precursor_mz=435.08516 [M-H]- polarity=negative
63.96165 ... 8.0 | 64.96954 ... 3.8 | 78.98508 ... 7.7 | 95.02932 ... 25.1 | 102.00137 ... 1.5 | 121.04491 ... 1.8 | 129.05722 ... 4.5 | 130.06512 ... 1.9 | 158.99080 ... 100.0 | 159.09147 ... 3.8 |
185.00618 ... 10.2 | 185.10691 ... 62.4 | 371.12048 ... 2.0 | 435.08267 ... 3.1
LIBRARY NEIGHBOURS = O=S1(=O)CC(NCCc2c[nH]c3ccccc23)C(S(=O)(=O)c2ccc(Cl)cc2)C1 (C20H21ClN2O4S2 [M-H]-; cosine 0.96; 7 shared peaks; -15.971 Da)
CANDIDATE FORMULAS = C20H21FN2O4S2 (-0.6 ppm), C21H17N4O5P (-2.8 ppm), C12H21Cl2F3N8S (-3.4 ppm); 160 CHNOPSFCl formulas within 5 ppm
FORMULA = C20H21FN2O4S2
RDBE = 11
SMILES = O=S1(=O)CC(NCCc2c[nH]c3ccccc23)C(S(=O)(=O)c2ccc(F)cc2)C1
INSTRUMENT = Orbitrap ID-X
COLLISION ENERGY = stepped or merged NCE 20/30/60
